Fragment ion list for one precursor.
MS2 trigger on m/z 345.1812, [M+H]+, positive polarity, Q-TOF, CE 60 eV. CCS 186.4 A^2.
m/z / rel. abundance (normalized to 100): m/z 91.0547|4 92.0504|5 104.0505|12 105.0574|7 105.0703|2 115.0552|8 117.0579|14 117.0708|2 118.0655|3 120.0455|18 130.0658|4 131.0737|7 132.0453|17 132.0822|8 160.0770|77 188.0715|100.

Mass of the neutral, [M+H]+ basis: 345.1812 - 1.0073 = 344.1739 Da
51 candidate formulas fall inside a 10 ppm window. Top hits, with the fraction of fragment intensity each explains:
C10H26FN6O4P +0.6 ppm, 74%
C19H24N2O4 +0.9 ppm, 100%
C9H22F2N8O4 +2.1 ppm, 71%
C17H21FN6O -6.3 ppm, 100%
Parsimony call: C19H24N2O4 (+0.9 ppm, RDBE 9) beats C17H21FN6O, which covers the fragments equally but needs more heteroatom kinds.
Given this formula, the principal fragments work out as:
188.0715 C11H10NO2+, loss of C8H15NO2
160.0770 C10H10NO+, loss of C9H15NO3
132.0453 C8H6NO+, loss of C11H19NO3
120.0455 C7H6NO+, loss of C12H19NO3
117.0579 C8H7N+, loss of C11H18NO4
115.0552 C9H7+, loss of C10H18N2O4
104.0505 C7H6N+, loss of C12H19NO4
Which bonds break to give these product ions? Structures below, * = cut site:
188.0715 *C(=O)c1ccc(N2CCCC2=O)cc1
160.0770 *c1ccc(N2CCCC2=O)cc1
Verdict: O=C(O)CCC1CCCN(C(=O)c2ccc(N3CCCC3=O)cc2)C1 (formula C19H24N2O4).
